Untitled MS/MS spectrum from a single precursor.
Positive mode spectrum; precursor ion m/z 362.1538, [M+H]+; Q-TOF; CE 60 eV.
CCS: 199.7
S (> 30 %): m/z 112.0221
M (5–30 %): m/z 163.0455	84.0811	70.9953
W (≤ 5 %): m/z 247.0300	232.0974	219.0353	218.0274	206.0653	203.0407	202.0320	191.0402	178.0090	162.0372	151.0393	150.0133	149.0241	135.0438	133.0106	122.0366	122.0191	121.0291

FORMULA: C18H23N3O3S
SMILES: O(Cc1csc(C)n1)c1ccc(C(=O)N2CCCC2CN)cc1OC
NAME: 1-(1-{3-methoxy-4-[(2-methyl-1,3-thiazol-4-yl)methoxy]benzoyl}pyrrolidin-2-yl)methanamine
